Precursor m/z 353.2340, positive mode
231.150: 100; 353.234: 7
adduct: [M+H]+
neutral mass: 352.2263
candidate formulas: C21H28N4O (+1.2 ppm), C13H32N6O3S (+3.0 ppm), C18H34F2O2S (+5.6 ppm), C18H38ClO2P (-8.7 ppm); 27 CHNOPSFCl formulas within 10 ppm
formula: C21H28N4O
smiles: N1(Cc2cccc(C(N)=O)c2)CCCC(N(C)Cc2ccccn2)CC1
name: 3-[(4-{methyl[(pyridin-2-yl)methyl]amino}azepan-1-yl)methyl]benzamide
instrument: Bruker timsTOF Pro 2
collision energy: 20 eV
ccs: 178.5
